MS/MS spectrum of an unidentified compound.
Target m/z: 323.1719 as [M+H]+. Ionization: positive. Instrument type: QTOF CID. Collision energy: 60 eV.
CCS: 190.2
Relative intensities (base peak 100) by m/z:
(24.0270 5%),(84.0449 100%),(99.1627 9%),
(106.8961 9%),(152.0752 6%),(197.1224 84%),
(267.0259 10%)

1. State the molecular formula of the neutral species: C15H22N4O4
2. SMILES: O=C(CN1C(=O)CCC1=O)N1CCN(CC(=O)NCC=C)CC1
